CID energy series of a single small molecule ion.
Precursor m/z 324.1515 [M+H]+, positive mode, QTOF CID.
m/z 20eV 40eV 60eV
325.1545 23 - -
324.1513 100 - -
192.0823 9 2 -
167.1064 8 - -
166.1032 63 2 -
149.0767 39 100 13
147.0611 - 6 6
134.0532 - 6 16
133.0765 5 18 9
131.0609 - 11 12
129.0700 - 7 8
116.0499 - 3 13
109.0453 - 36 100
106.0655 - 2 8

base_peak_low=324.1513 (C19H19FN3O+); base_peak_high=109.0453 (C7H6F+)
Q: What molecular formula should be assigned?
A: C19H18FN3O
Q: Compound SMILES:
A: O=C(Nc1ccc2[nH]ccc2c1)N1CCCC1c1ccc(F)cc1
Q: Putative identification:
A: 2-(4-fluorophenyl)-N-(1H-indol-5-yl)pyrrolidine-1-carboxamide
